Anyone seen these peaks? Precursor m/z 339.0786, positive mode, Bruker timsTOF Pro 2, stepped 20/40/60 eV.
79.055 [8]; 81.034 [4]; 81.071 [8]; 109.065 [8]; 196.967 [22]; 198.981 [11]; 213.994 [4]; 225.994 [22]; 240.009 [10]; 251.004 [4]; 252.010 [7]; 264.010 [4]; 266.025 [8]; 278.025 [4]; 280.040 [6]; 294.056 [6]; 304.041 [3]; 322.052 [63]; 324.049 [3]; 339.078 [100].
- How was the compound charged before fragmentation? [M+H]+
- Formula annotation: C15H16Cl2N4O
- Structure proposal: n1c(N2CCCC(CC(N)=O)C2)cnc2cc(Cl)c(Cl)cc12
